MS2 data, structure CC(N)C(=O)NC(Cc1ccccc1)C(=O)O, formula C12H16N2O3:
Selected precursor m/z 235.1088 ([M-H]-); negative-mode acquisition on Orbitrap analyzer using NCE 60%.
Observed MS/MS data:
strong (>30%): 87.0559 [C3H7N2O-]
medium (5-30%): 41.9981 [CNO-] 44.0137 [CH2NO-] 70.0294 [C3H4NO-] 72.0086 [C2H2NO2-] 91.0548 [C7H7-]
weak (<5%): 71.0246 [C2H3N2O-] 147.0447 [C9H7O2-]
